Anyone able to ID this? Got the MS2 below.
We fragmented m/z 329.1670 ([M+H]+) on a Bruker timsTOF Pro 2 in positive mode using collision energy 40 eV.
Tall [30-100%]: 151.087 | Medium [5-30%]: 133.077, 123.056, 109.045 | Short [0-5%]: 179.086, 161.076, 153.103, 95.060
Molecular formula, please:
C19H21FN2O2
Deduced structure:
CC(CC(=O)N1CCCc2cc[nH]c(=O)c21)Cc1cccc(F)c1
